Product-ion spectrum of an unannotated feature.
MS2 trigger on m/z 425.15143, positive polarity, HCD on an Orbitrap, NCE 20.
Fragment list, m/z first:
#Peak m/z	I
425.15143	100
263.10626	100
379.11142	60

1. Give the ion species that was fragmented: [M+H]+
2. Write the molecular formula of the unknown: C23H24N2O4S
3. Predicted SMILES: CCCC1=C(C(=O)OCC)C(c2c(OC)ccc3ccccc23)N2C(=O)CSC2=N1
4. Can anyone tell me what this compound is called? ETHYL 5-(2-METHOXYNAPHTHALEN-1-YL)-3-OXO-7-PROPYL-2H,3H,5H-[1,3]THIAZOLO[3,2-A]PYRIMIDINE-6-CARBOXYLATE
